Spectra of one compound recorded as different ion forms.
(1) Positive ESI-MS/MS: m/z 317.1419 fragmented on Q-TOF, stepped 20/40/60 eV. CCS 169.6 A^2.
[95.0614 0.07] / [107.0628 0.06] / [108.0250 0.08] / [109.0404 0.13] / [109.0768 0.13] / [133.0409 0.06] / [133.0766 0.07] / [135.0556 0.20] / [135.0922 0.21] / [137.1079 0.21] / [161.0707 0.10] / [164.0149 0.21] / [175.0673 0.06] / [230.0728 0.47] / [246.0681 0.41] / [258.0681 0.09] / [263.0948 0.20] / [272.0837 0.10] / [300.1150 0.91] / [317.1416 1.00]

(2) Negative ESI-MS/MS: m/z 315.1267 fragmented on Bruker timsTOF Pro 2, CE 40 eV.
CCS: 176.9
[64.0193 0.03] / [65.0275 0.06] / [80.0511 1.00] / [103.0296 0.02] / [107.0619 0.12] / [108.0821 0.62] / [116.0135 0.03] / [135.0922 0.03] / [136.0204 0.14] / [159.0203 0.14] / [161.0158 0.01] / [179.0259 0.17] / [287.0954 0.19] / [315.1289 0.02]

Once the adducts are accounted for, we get 316.1346 from 317.1419 as [M+H]+; 316.1340 from 315.1267 as [M-H]-.
Formula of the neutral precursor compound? C16H17FN4O2. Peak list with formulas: from the [M-H]- precursor, 287.0954 C14H12FN4O2-; 179.0259 C8H4FN2O2-; 159.0203 C8H3N2O2-; 136.0204 C7H3FNO-; 107.0619 C6H7N2-. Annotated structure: Cn1ncc(C2CCC2)c1C(=O)Nc1ccc(F)c(C(N)=O)c1.
